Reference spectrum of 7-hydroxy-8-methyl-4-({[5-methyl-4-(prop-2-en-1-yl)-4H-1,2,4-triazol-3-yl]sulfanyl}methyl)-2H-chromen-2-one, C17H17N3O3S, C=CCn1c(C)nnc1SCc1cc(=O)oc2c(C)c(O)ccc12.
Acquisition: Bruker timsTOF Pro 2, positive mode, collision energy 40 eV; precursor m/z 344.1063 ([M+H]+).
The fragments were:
strong (>30%): 140.0285 [C5H6N3S+] 161.0606 [C10H9O2+]
medium (5-30%): 116.0285 [C3H6N3S+] 122.0721 [C6H8N3+] 124.0876 [C6H10N3+] 145.0656 [C10H9O+] 154.0439 [C6H8N3S+] 155.0512 156.0600 [C6H10N3S+] 158.0732 165.0376 [C9H9OS+] 173.0963 179.0166 [C9H7O2S+] 189.0549 [C11H9O3+] 190.0624 193.0323 [C10H9O2S+] 201.0912 221.0269 [C11H9O3S+] 229.0864 270.0869
Ion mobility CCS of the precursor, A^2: 175.3
